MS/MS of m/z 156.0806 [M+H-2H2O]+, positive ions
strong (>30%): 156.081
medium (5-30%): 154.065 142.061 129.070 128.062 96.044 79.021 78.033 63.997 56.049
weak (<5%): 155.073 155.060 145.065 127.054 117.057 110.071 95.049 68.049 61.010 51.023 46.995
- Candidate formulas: C11H13NO2 (-0.9 ppm), C6H14ClN5 (+3.6 ppm)
- What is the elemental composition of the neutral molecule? C11H13NO2
- MS2 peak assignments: 129.070 C10H9+, 128.062 C10H8+, 117.057 C8H7N+, 56.049 C3H6N+, 51.023 C4H3+
- Substructures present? carboxylic acid; aniline nitrogen; benzene ring; pyrrolidine
- SMILES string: O=C(O)c1ccccc1N1CCCC1
- Instrument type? Orbitrap ID-X
- CE: stepped or merged NCE 20/60
